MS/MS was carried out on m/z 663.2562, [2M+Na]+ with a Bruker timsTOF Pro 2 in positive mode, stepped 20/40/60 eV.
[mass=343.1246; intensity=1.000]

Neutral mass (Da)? 320.1336. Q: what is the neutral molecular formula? C17H18F2N2O2.
